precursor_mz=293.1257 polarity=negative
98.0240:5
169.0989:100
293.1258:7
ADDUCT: [M-H]-
FORMULA: C13H18N4O4
SMILES: CC(C)N1CC(C(=O)Nc2ccn(CC(=O)O)n2)CC1=O
INSTRUMENT: Bruker timsTOF Pro 2
COLLISION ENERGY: 20 eV
CCS: 169.5
